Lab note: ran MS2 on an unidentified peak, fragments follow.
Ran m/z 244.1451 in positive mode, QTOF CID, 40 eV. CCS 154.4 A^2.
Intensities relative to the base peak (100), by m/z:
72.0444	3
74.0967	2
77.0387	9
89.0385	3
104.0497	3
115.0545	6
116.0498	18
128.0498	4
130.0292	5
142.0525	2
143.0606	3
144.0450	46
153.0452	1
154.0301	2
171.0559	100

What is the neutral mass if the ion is [M+H]+? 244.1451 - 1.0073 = 243.1378 Da.
Exam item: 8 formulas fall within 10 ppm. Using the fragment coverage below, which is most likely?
C6H19ClFN7 +1.5 ppm, 74%
C11H18FN3O2 -2.0 ppm, 7%
C14H17N3O +2.7 ppm, 98%
C7H14FN9 +9.1 ppm, 24%
Preferred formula C14H17N3O -- +2.7 ppm, RDBE 8, strongest fragment support.
Reading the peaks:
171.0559 C10H7N2O+, loss of diethylamine (C4H11N)
128.0498 C9H6N+, loss of C5H12N2O
77.0387 C6H5+, loss of C8H13N3O; phenyl
Structure: CCN(CC)C(=O)c1c[nH]nc1-c1ccccc1 (C14H17N3O).
